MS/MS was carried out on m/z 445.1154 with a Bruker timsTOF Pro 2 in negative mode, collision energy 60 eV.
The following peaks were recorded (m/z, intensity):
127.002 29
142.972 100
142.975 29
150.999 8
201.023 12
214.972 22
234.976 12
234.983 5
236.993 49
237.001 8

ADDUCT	[M-H]-
PRECURSOR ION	C23H23ClFN2O2S-
FORMULA	C23H24ClFN2O2S
GROUPS	amide; lactam; benzene ring; aryl fluoride; aryl chloride
SMILES	c1ccc(F)c(C(=O)NC2CCC(N3CCCC3=O)CC2)c1Sc1ccc(Cl)cc1
